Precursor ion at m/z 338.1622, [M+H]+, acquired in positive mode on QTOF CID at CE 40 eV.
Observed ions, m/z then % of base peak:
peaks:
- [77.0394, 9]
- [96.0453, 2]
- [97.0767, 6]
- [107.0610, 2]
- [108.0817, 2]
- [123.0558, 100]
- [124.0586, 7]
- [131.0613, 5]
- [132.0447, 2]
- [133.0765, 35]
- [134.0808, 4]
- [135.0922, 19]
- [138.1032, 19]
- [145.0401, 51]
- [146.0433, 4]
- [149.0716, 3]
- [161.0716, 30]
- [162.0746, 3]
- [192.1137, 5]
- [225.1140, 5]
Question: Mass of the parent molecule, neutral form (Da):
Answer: 337.1539
Question: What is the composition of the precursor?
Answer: C18H20N5O2+
Question: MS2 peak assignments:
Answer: 192.1137 C10H14N3O+; 161.0716 C9H9N2O+; 145.0401 C8H5N2O+; 138.1032 C7H12N3+; 135.0922 C8H11N2+; 133.0765 C8H9N2+; 97.0767 C5H9N2+; 77.0394 C6H5+
Question: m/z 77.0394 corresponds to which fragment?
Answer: C6H5+
Question: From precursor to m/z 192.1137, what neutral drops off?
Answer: C8H6N2O
Question: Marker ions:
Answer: 77.0394 = phenyl
Question: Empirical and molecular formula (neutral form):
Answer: C18H19N5O2
Question: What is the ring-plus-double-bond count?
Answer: 12
Question: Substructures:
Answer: lactam; benzene ring; pyrazole
Question: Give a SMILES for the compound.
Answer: Cc1c(C2C(c3nc(-c4ccccc4)no3)CC(=O)N2C)cnn1C
Question: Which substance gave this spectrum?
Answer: 5-(1,5-dimethyl-1H-pyrazol-4-yl)-1-methyl-4-(3-phenyl-1,2,4-oxadiazol-5-yl)pyrrolidin-2-one
